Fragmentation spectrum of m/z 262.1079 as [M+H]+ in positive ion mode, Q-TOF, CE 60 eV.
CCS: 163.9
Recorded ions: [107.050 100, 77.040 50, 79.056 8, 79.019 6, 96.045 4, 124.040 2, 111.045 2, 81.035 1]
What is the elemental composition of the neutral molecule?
C14H15NO4
What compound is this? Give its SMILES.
COCc1ccc(C(=O)NCc2ccc(O)cc2)o1
